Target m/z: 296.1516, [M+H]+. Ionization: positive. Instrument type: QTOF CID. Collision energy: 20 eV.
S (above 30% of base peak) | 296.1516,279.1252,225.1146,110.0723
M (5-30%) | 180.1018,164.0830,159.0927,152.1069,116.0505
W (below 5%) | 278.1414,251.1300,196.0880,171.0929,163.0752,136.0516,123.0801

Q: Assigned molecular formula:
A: C16H17N5O
Q: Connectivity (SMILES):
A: Cn1cc(N2CCC(NCc3ccc(C#N)cc3)C2=O)cn1
